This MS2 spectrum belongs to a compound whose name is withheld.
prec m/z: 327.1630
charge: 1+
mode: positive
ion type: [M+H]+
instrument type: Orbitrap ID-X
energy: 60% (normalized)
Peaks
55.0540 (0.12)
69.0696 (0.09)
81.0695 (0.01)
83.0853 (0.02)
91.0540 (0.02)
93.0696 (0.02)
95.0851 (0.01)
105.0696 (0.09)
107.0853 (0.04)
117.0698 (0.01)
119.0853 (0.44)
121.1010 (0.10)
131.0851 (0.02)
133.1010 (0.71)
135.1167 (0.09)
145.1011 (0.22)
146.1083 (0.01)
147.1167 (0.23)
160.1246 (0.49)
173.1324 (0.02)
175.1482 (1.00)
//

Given [M+H]+, one obtains M = 327.1630 - 1.0073 = 326.1557 Da.
Exam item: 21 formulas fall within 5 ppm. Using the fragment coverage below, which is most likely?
C15H20F2N4O2 +0.9 ppm, 100%
C17H26O4S +1.7 ppm, 100%
C20H23ClN2 +2.3 ppm, 100%
C18H22N4S -2.4 ppm, 100%
C19H28Cl2 -3.3 ppm, 100%
Fragment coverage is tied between C18H22N4S and C19H28Cl2; the assignment is C18H22N4S (-2.4 ppm, RDBE 10).
Assigned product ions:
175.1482 C13H19+, loss of C5H4N4S
160.1246 C12H16+, loss of C6H7N4S
147.1167 C11H15+, loss of C7H8N4S
145.1011 C11H13+, loss of C7H10N4S
121.1010 C9H13+, loss of C9H10N4S
119.0853 C9H11+, loss of C9H12N4S
107.0853 C8H11+, loss of C10H12N4S
105.0696 C8H9+, loss of C10H14N4S
55.0540 C4H7+, loss of C14H16N4S
Cleaved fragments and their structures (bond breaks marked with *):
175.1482 *Cc1c(C)cc(C(C)(C)C)cc1C
160.1246 *c1c(C)cc(C(C)(C)C)cc1C
121.1010 *Cc1c(C)cc(*)cc1C
119.0853 *Cc1c(C)cc(*)cc1C
Confirmed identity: 4-tert-butyl-2,6-dimethylbenzyl 9H-purin-6-yl sulfide, C18H22N4S, c1(C)cc(C(C)(C)C)cc(C)c1CSc1ncnc2nc[nH]c12
